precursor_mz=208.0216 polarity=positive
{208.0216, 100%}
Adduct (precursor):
[M+H]+
Neutral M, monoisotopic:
207.0143
Possible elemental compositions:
C7H4F3NO3 (0.0 ppm), C13H5NS (+0.3 ppm), C5H9N3O2S2 (+3.4 ppm)
Give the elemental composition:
C7H4F3NO3
MS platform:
Orbitrap ID-X
CE:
NCE 20%
